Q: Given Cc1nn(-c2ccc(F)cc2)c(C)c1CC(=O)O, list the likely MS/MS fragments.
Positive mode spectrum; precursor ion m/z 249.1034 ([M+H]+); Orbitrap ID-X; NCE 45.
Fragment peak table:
**large, over 30%** 203.0976 [C12H12FN2+]
**medium, 5 to 30%** 136.0555,162.0711,249.1029 [C13H14FN2O2+]
**small, up to 5%** 115.0540,148.0555,151.0664,161.0635,188.0742 [C11H9FN2+],189.0820 [C11H10FN2+]
